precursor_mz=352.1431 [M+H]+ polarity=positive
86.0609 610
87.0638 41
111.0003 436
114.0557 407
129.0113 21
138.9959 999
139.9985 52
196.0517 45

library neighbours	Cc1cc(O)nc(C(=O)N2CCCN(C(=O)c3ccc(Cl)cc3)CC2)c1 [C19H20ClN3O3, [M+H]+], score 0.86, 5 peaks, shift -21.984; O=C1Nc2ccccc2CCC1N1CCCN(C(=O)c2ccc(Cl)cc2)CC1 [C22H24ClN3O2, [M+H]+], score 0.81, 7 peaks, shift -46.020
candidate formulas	C14H23ClFN3O4 (-0.8 ppm), C17H22ClN3O3 (+2.4 ppm), C10H24F3N5OS2 (-4.6 ppm), C21H22NO2P (-8.5 ppm), C22H22ClNO (-9.0 ppm); 66 CHNOPSFCl formulas within 10 ppm
formula	C17H22ClN3O3
fragments	196.0517 C10H11ClNO+; 138.9959 C7H4ClO+; 114.0557 C5H8NO2+; 111.0003 C6H4Cl+; 86.0609 C4H8NO+
smiles	CC(=O)N(C)CC(=O)N1CCCN(C(=O)c2ccc(Cl)cc2)CC1
instrument	Bruker timsTOF Pro 2
collision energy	60 eV
ccs	176.5
